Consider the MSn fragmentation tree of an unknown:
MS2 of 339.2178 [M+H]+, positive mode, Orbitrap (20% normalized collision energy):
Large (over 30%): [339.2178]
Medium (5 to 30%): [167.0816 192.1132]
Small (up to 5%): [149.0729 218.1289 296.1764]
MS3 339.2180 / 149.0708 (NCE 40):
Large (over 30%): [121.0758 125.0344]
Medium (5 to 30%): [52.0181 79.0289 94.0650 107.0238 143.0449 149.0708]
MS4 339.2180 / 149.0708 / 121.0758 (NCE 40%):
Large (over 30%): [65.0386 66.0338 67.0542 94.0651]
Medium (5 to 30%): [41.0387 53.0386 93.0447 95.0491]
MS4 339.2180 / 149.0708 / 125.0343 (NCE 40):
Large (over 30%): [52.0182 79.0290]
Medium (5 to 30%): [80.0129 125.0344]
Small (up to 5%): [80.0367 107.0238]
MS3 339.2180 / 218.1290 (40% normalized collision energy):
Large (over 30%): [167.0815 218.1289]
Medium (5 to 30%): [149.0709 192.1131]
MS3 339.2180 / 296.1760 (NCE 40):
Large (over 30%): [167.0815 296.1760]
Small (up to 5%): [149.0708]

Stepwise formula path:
C20H27N4O+, minus C12H18N2 gives C8H9N2O+, minus CO gives C7H9N2+
C20H27N4O+, minus C8H11N gives C12H16N3O+
C20H27N4O+, minus C2H5N gives C18H22N3O+
{"formula": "C20H26N4O", "smiles": "Cc1cccc(N2CCN(C(=O)c3cn4c(n3)CCCC4)CC2)c1C", "name": "1-(2,3-DIMETHYLPHENYL)-4-{5H,6H,7H,8H-IMIDAZO[1,2-A]PYRIDINE-2-CARBONYL}PIPERAZINE"}
